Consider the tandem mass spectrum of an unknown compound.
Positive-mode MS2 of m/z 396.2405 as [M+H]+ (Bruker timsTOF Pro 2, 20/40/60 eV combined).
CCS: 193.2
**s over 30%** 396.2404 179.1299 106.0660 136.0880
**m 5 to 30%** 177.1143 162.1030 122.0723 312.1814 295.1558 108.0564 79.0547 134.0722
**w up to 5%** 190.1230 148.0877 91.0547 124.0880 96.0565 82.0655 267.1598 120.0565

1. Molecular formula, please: C22H29N5O2
2. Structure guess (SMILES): CC(C)CC(=O)NC(C(=O)N1CCCN(c2cccnn2)CC1)c1ccccc1
